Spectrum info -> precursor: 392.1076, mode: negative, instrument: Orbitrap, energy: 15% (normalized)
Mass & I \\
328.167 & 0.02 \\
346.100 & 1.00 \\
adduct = [M+HCOO]-
formula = C20H17N3OS
smiles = Cc1ccc2nc(-c3ccc(NC(=O)Cc4cccs4)cc3)[nH]c2c1
